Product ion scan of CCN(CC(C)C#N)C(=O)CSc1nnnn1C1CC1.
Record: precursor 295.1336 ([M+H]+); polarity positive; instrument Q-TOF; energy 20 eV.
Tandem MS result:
TALL: 143.0639 [C6H11N2S+] / 185.0748 [C8H13N2OS+] / 295.1333 [C12H19N6OS+]
MEDIUM: 90.0376 [C3H8NS+] / 100.0217 [C4H6NS+] / 111.0557 [C5H7N2O+] / 111.0921 [C6H11N2+] / 125.1075 [C7H13N2+] / 127.0332 [C5H7N2S+] / 130.0322 [C5H8NOS+] / 139.0869 [C7H11N2O+] / 153.1025 [C8H13N2O+] / 157.0797 [C7H13N2S+] / 183.0338 [C6H7N4OS+] / 187.0699 / 252.1170
SHORT: 113.1076 [C6H13N2+] / 126.9962 / 132.0477 [C5H10NOS+] / 212.0858
CCS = 160.5
